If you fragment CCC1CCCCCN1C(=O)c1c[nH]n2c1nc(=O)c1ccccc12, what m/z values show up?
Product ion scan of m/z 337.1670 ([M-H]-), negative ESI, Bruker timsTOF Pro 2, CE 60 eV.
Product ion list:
large [30-100%]: 183.043 184.051 [C10H6N3O-] 210.030 [C11H4N3O2-] | medium [5-30%]: 65.015 66.000 90.009 210.036 253.078
Ion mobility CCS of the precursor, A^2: 181.5
